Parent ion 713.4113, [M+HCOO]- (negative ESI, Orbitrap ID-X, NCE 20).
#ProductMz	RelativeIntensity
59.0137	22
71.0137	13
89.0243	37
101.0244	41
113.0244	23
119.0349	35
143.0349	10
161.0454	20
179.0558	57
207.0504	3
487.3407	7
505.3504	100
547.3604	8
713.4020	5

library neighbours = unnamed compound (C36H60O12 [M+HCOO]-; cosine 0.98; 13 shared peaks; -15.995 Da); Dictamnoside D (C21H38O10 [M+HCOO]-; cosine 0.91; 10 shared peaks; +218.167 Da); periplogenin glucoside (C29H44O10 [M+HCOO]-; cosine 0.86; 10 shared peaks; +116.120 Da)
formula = C36H60O11
diagnostic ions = 113.0244 = hexuronic-acid or hexose ring fragment; 59.0137 = acetate or sugar cross-ring ion
rdbe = 7
class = Lipids and lipid-like molecules > Prenol lipids > Terpene glycosides
groups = ester, alcohol, glycoside, steroid-type tetracycle
smiles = CC(CCC(O)C(C)(C)O)C1CCC2(C)C3CCC4C(C)(C(=O)OC5OC(CO)C(O)C(O)C5O)C(O)CC(O)C45CC35CCC12C
